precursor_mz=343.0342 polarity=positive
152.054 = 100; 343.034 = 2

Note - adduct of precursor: [M+H]+
Determine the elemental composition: C14H15ClN2O2S2
Q: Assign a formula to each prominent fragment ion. 152.054 C8H10NS+
Connectivity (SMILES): O=S(=O)(NC1(c2nccs2)CCCC1)c1ccc(Cl)cc1
Identified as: 4-chloro-N-[1-(1,3-thiazol-2-yl)cyclopentyl]benzene-1-sulfonamide
Which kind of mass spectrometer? Bruker timsTOF Pro 2
CE: 20 eV
Collision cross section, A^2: 171.7
